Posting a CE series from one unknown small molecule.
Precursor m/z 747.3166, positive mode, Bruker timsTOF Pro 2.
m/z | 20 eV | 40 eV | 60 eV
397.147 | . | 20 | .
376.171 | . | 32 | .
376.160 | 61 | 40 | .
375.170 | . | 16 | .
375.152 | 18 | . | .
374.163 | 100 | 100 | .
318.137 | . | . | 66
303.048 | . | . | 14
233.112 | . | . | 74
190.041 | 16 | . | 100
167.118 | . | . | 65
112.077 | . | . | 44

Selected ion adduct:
[2M+H]+
For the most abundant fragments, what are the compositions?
374.163 C20H25ClN3O2+; 318.137 C17H21ClN3O+; 112.077 C6H10NO+
Anyone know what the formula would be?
C20H24ClN3O2
Best-matching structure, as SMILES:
CCC(=O)N1CCCC(c2nc(C3(c4cccc(Cl)c4)CCC3)no2)C1
